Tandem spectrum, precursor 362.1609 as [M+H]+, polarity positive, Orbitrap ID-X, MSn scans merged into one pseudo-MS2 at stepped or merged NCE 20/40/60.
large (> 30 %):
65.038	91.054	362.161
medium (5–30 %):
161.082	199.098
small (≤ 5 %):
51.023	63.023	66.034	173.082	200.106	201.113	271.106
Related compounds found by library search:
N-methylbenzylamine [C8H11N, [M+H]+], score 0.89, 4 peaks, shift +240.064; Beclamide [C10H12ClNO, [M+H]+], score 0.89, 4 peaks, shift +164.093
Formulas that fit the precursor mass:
C20H19N5O2 (-0.7 ppm), C19H23NO6 (+3.0 ppm), C17H20FN5O3 (-3.9 ppm), C11H28ClN5O4S (-4.0 ppm), C11H27N3O8S (+4.8 ppm); 34 CHNOPSFCl formulas within 5 ppm
Which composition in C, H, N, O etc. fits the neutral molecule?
C20H19N5O2
Peak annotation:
161.082 C8H9N4+, 91.054 C7H7+, 65.038 C5H5+
Give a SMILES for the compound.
c1ccc(CN2C(=O)C3CN(c4cc(C)nc5ccnn45)CC3C2=O)cc1
